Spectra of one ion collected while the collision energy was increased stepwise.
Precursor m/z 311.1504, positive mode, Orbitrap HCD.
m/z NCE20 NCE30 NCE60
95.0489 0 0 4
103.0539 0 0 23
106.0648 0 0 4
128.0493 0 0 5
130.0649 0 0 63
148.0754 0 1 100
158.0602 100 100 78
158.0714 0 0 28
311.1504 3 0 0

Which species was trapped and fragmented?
[M+H]+
Assigned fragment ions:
158.0602 C10H8NO+, 130.0649 C9H8N+
Predicted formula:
C17H18N4O2
Structure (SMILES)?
Cn1ccc2c(C(=O)N3CCC(c4ncon4)CC3)cccc21
